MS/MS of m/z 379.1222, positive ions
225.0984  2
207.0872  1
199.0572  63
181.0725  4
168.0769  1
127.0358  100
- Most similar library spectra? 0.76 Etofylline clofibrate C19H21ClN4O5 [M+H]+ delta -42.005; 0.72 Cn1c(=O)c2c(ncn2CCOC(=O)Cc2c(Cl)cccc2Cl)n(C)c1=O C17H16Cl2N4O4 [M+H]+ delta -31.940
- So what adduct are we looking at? [M+H]+
- Best-fit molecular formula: C17H16F2N4O4
- Which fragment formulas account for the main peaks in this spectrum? 199.0572 C10H9F2O2+, 181.0725 C7H9N4O2+, 127.0358 C7H5F2+
- Any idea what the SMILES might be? Cn1c(=O)c2c(ncn2CCOC(=O)Cc2cccc(F)c2F)n(C)c1=O
- Name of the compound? 2-(1,3-dimethyl-2,6-dioxo-2,3,6,7-tetrahydro-1H-purin-7-yl)ethyl 2-(2,3-difluorophenyl)acetate
- MS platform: Bruker timsTOF Pro 2
- Which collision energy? 40 eV
- CCS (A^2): 175.2
